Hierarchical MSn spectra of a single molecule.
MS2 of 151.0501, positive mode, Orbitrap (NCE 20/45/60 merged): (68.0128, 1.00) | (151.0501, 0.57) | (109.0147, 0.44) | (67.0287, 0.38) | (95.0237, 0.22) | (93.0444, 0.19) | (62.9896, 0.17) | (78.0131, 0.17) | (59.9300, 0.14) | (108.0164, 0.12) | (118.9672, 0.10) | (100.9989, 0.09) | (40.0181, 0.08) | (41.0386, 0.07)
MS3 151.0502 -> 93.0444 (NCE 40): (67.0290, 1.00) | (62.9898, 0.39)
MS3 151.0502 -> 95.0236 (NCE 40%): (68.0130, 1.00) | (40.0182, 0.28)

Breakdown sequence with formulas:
C7H7N2O2+ -(C2H2O2)-> C5H5N2+
C7H7N2O2+ -(C3H4O)-> C4H3N2O+
Anyone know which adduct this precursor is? [M+H-H2O]+. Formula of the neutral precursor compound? C7H8N2O3. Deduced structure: O=C(O)c1cc2n(n1)CCCO2.
